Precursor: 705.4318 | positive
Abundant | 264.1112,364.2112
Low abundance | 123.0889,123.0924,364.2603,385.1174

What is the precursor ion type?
[2M+Na]+
Neutral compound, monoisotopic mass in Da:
341.2216
Candidate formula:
C19H27N5O
Top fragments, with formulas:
364.2112 C19H27N5NaO+; 264.1112 C14H15N3NaO+
Give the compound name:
1-{[1-(3-phenylpropyl)-1H-imidazol-2-yl]methyl}-3-[(pyrrolidin-2-yl)methyl]urea
Best-matching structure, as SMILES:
O=C(NCc1nccn1CCCc1ccccc1)NCC1CCCN1
Instrument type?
Bruker timsTOF Pro 2
Energy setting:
20/40/60 eV combined
Collision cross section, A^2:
274.5
